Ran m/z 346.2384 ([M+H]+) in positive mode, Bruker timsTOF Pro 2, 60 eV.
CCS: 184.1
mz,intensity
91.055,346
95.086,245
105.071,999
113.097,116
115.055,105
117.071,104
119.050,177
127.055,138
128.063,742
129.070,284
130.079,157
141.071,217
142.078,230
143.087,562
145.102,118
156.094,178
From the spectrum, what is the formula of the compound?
C21H31NO3
Annotated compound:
2-ethyl-N-{[4-(2-methylphenyl)oxan-4-yl]methyl}oxane-3-carboxamide
2D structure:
C1(CC)OCCCC1C(=O)NCC1(c2ccccc2C)CCOCC1
